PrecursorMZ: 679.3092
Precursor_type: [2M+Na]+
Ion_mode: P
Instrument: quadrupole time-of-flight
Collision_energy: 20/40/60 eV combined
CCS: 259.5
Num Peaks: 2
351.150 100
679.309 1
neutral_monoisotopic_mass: 328.1598
Composition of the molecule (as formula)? C16H22F2N2O3
